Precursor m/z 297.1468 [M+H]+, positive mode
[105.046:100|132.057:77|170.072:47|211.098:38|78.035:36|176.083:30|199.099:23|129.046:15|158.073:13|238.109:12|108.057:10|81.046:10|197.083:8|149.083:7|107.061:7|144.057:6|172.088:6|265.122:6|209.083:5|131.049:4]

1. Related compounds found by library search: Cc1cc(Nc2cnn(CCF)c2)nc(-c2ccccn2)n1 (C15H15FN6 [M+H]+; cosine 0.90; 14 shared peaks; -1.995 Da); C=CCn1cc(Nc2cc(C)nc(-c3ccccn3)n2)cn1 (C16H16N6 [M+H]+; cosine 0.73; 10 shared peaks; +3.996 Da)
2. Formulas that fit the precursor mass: C15H16N6O (+3.3 ppm), C7H17F5N6O (+3.8 ppm), C14H26ClFOS (+6.2 ppm), C12H22F2N2O2S (+8.5 ppm), C16H21FO4 (-9.7 ppm); 31 CHNOPSFCl formulas within 10 ppm
3. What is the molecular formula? C15H16N6O
4. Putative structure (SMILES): c1ccc(-c2nc(C)cc(Nc3cnn(CCO)c3)n2)nc1
5. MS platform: Bruker timsTOF Pro 2
6. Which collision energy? 60 eV
7. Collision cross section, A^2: 173.5
